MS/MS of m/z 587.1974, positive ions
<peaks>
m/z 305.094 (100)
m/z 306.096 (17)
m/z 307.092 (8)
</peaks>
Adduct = [2M+Na]+
Formula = C13H18N2O3S
Instrument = Bruker timsTOF Pro 2
Collision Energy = 20 eV
Ccs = 237.4
